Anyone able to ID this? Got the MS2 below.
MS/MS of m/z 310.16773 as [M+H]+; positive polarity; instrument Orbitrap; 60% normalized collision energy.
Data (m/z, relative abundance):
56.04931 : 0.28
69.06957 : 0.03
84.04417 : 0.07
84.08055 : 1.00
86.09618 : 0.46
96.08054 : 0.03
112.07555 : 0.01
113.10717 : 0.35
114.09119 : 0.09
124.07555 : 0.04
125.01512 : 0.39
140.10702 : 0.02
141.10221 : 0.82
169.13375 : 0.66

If [M+H]+ is correct, the neutral compound is 310.16773 - 1.0073 = 309.1605 Da.
Exam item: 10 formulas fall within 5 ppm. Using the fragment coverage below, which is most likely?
C15H24N3O2P -0.5 ppm, 100%
C16H24ClN3O -1.1 ppm, 100%
C14H20FN5O2 +1.1 ppm, 91%
C11H21F2N5O3 -2.6 ppm, 91%
C17H19N5O +4.8 ppm, 91%
Fragments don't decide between C16H24ClN3O and C15H24N3O2P here. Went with C16H24ClN3O (-1.1 ppm, RDBE 6).
Interpreting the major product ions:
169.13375 C9H17N2O+, loss of C7H8ClN
141.10221 C7H13N2O+, loss of C9H12ClN
125.01512 C7H6Cl+, loss of C9H19N3O; chlorobenzyl
113.10717 C6H13N2+, loss of C10H12ClNO
86.09618 C5H12N+, loss of C11H13ClN2O
84.08055 C5H10N+, loss of C11H15ClN2O; tetrahydropyridinium (piperidine type)
56.04931 C3H6N+, loss of C13H19ClN2O
These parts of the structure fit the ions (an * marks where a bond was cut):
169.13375 *CCC(N)C(=O)N1CCCCC1
141.10221 *C(N)C(=O)N1CCCCC1
125.01512 *Cc1ccc(Cl)cc1
86.09618 *N1CCCCC1
Assigned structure NC(CCNCc1ccc(Cl)cc1)C(=O)N1CCCCC1; molecular formula C16H24ClN3O.
